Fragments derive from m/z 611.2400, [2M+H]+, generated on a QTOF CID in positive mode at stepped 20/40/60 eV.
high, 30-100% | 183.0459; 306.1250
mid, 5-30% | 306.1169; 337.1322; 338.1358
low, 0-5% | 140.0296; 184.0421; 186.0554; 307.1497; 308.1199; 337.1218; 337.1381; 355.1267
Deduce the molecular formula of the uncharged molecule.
C15H16FN3O3
Which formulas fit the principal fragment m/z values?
306.1250 C15H17FN3O3+
Key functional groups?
amide, methoxy, benzene ring, pyrazole, aryl fluoride
Structure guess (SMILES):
COc1cc(F)c(C(=O)N2CCc3[nH]ncc3C2)cc1OC
Can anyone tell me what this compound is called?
5-(2-fluoro-4,5-dimethoxybenzoyl)-1H,4H,5H,6H,7H-pyrazolo[4,3-c]pyridine
